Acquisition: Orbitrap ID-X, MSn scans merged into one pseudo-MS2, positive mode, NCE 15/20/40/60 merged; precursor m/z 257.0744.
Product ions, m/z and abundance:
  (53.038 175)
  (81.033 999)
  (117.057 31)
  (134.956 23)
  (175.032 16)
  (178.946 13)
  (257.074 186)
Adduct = [M+H]+
Neutral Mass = 256.0670
Formula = C14H12N2OS
Fragments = 81.033 C5H5O+, 53.038 C4H5+
Smiles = S=c1[nH]cc(-c2ccccc2)n1Cc1ccco1
